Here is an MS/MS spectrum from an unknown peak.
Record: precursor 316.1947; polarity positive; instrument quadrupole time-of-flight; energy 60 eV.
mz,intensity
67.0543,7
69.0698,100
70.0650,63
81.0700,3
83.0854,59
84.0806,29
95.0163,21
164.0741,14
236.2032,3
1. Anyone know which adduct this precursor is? [M+H]+
2. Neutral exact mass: 315.1868
3. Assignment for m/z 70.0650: C4H8N+
4. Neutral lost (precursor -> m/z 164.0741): C10H16O
5. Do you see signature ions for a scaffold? 70.0650 = pyrrolinium (proline/pyrrolidine immonium)
6. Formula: C16H29NO3S
7. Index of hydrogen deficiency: 3
8. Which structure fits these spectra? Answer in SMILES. CC1CC(C(=O)N2CCCC2CS(C)(=O)=O)CC(C)(C)C1
